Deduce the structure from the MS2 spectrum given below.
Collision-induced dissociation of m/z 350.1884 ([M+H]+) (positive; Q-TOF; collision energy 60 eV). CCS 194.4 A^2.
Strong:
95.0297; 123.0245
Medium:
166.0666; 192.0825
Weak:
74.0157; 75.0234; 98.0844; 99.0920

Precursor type [M+H]+; M(neutral) = 350.1884 - 1.0073 = 349.1811 Da.
formula_candidates=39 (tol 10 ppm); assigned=C18H24FN3O3; error=+2.7 ppm; rdbe=8
MS2 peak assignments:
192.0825 C11H11FNO+, loss of C7H14N2O2
166.0666 C9H9FNO+, loss of C9H16N2O2
123.0245 C7H4FO+, loss of C11H21N3O2
95.0297 C6H4F+, loss of C12H21N3O3
75.0234 C6H3+, loss of C12H22FN3O3
Annotated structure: 2-[4-(3-fluorobenzoyl)piperazin-1-yl]-N-[(oxolan-2-yl)methyl]acetamide (C18H24FN3O3), O=C(CN1CCN(C(=O)c2cccc(F)c2)CC1)NCC1CCCO1
